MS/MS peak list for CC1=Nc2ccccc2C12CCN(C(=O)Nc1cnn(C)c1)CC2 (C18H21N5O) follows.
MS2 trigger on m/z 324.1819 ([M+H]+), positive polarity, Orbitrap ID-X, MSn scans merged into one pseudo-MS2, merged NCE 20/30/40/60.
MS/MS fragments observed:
over 30%:
156.0807 [C11H10N+] 157.0886 [C11H11N+] 167.0730 [C12H9N+] 168.0808 [C12H10N+] 169.0887 [C12H11N+] 172.1122 [C12H14N+] 184.1121 [C13H14N+] 227.1181 [C14H15N2O+]
5 to 30%:
44.0495 [C2H6N+] 115.0542 [C9H7+] 130.0651 [C9H8N+] 139.0542 [C11H7+] 140.0495 [C10H6N+] 143.0730 [C10H9N+] 154.0651 [C11H8N+] 158.0964 [C11H12N+] 166.0652 [C12H8N+] 167.0926 [C7H11N4O+] 201.1388 [C13H17N2+]
up to 5%:
129.0699 [C10H9+]
